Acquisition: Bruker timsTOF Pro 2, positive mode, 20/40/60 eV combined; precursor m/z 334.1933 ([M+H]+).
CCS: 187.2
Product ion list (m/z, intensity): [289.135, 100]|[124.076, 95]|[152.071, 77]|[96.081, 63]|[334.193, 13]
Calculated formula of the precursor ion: C18H25FN3O2+
What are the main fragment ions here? 289.135 C16H18FN2O2+; 152.071 C8H10NO2+; 124.076 C7H10NO+
Which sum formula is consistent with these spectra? C18H24FN3O2
Ring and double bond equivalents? 8
Elucidated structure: CCCc1nc(C)c(C(=O)NCC(c2cccc(F)c2)N(C)C)o1
